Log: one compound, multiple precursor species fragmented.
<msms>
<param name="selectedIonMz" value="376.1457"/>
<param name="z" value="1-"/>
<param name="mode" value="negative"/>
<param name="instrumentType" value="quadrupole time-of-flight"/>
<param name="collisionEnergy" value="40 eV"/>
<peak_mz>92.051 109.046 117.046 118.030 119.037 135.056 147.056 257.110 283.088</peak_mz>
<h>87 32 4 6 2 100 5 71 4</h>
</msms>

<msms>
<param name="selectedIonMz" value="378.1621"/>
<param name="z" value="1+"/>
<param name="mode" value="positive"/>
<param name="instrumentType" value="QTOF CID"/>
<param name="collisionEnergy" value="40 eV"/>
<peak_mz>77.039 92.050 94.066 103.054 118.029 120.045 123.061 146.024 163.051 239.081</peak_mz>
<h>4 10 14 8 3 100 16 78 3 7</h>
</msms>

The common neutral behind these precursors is 377.1530 from 376.1457 as [M-H]-, 377.1548 from 378.1621 as [M+H]+.
{"formula": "C22H20FN3O2", "fragments": "from the [M-H]- precursor, 257.110 C15H14FN2O-; 147.056 C8H7N2O-; 135.056 C7H7N2O-; 118.030 C7H4NO-; 109.046 C7H6F-", "smiles": "C(=O)(NCCc1cccc(F)c1)c1ccc(NC(=O)Nc2ccccc2)cc1", "name": "N-[2-(3-fluorophenyl)ethyl]-4-[(phenylcarbamoyl)amino]benzamide"}
